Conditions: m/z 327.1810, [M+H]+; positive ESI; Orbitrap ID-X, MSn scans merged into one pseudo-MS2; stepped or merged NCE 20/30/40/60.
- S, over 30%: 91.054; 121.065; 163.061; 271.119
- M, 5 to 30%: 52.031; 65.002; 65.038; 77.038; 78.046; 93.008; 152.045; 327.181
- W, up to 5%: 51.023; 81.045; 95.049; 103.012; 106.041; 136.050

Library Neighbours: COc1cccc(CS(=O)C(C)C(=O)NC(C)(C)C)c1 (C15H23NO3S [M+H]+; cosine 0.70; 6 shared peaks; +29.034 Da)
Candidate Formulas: C10H26N6O4S (+0.3 ppm), C18H22N4O2 (-1.7 ppm), C9H24FN8O2P (-2.0 ppm), C11H22N10S (-3.8 ppm); 17 CHNOPSFCl formulas within 5 ppm
Formula: C18H22N4O2
Groups: methoxy, benzene ring, pyrazole
Smiles: COc1cccc(Cn2nc(C)c3cnn(C(C)(C)C)c3c2=O)c1
